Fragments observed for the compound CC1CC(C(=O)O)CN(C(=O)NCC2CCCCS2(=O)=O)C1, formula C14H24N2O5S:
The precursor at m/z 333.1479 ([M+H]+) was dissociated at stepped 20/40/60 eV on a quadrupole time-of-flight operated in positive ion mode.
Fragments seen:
above 30% of base peak: m/z 98.097 [C6H12N+] / 142.087 [C7H12NO2+] / 144.102 [C7H14NO2+] / 164.075 [C6H14NO2S+] / 333.148 [C14H25N2O5S+]
5-30%: m/z 79.054 [C6H7+] / 81.070 [C6H9+] / 126.092 [C7H12NO+] / 166.072 / 170.082 [C8H12NO3+] / 315.137 [C14H23N2O4S+]
below 5%: m/z 70.065 [C4H8N+] / 82.028 [C4H4NO+] / 96.081 [C6H10N+] / 147.048 [C6H11O2S+] / 190.054 [C7H12NO3S+]
